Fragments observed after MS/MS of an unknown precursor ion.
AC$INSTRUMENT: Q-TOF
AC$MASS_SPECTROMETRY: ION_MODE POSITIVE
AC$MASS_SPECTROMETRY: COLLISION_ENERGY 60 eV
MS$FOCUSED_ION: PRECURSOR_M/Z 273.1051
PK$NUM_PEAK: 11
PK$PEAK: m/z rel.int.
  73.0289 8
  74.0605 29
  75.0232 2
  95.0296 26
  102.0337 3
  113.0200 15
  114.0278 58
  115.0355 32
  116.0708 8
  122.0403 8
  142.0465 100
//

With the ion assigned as [M+H]+, the free molecule has mass 273.1051 - 1.0073 = 272.0978.
Formula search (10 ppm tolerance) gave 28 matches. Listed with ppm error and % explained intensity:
C12H14F2N2O3 +2.1 ppm, 100%
C6H15F2N6O2P +5.9 ppm, 85%
C12H17FN2O2S -6.1 ppm, 64%
C10H11F3N6 -7.0 ppm, 85%
m/z 73.0289 fits C3H5O2+ from C12H14F2N2O3 but has no sub-formula in C10H11F3N6.
Preferred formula C12H14F2N2O3 -- +2.1 ppm, RDBE 6, strongest fragment support.
Fragment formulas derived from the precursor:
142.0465 C7H6F2N+, loss of C5H9NO3
115.0355 C6H5F2+, loss of C6H10N2O3
114.0278 C6H4F2+, loss of C6H11N2O3
95.0296 C6H4F+, loss of C6H11FN2O3
74.0605 C3H8NO+, loss of C9H7F2NO2
What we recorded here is 3-({[(3,5-difluorophenyl)carbamoyl]methyl}(methyl)amino)propanoic acid, with formula C12H14F2N2O3 and SMILES CN(CCC(=O)O)CC(=O)Nc1cc(F)cc(F)c1.
